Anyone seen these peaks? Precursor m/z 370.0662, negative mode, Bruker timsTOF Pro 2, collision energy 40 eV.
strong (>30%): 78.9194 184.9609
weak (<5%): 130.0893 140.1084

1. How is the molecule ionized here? [M-H]-
2. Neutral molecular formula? C16H22BrNO4
3. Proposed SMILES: Cc1ccc(OC(C)C(=O)NC(CC(C)C)C(=O)O)c(Br)c1
